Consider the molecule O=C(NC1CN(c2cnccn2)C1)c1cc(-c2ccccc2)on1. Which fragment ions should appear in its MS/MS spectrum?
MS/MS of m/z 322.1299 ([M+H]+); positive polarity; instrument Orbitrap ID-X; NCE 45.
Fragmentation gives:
dominant	108.0553 [C5H6N3+] 134.0710 [C7H8N3+] 177.0769 [C8H9N4O+]
intermediate	97.0393 [C4H5N2O+] 105.0331 107.0601 [C6H7N2+] 120.0553 [C6H6N3+] 190.0498
minor	81.0444 [C4H5N2+] 91.0539 95.0488 96.0553 [C4H6N3+] 122.0710 [C6H8N3+] 135.0550 [C7H7N2O+] 197.0706 [C12H9N2O+] 322.1301 [C17H16N5O2+]
